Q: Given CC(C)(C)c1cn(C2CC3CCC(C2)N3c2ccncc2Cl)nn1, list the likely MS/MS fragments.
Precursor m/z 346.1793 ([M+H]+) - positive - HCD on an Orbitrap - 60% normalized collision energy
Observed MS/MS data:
67.0539	100
91.0540	10
93.0696	15
114.0103	5
119.0602	6
127.0181	56
128.0133	8
129.0211	20
140.0259	5
141.0212	19
153.0212	9
154.0289	49
155.0368	19
167.0369	9
179.0369	7
181.0527	9
187.1229	15
193.0527	4
195.0683	11
221.0842	57
